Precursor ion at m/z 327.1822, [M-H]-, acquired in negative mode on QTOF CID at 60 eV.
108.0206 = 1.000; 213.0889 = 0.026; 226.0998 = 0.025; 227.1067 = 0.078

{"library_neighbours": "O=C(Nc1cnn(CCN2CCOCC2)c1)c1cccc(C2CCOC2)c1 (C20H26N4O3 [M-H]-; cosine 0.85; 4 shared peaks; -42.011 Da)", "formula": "C18H24N4O2", "precursor_ion": "C18H23N4O2-", "fragments": "108.0206 C4H2N3O-", "smiles": "Cc1cc(C)cc(C(=O)Nc2cnn(CCN3CCOCC3)c2)c1"}
